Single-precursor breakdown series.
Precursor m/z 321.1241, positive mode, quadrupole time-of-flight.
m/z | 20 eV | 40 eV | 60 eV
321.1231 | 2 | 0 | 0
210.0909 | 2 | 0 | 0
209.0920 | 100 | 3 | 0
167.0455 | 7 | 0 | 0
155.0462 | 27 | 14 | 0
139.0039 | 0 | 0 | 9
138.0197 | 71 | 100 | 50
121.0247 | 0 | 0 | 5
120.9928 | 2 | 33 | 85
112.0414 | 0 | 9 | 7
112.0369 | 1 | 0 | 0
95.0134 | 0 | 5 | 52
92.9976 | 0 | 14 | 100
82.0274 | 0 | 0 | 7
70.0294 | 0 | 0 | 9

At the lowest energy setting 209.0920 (C10H13N2O3+) is the base peak; at the highest, 92.9976 (C5HO2+) is.
1. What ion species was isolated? [M+H]+
2. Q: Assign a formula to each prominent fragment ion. 209.0920 C10H13N2O3+, 92.9976 C5HO2+
3. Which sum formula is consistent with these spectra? C16H17FN2O4
4. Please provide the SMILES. CCC(CNC(=O)c1coc(C(N)=O)c1)Oc1cccc(F)c1
